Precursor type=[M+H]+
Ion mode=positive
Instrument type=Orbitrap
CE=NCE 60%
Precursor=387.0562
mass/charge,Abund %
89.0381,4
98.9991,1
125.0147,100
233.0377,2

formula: C19H15ClN2O3S
fragments: 125.0147 C7H6Cl+; 89.0381 C7H5+
smiles: O=c1c(SCc2cccc(Cl)c2)nccn1-c1ccc2c(c1)OCCO2
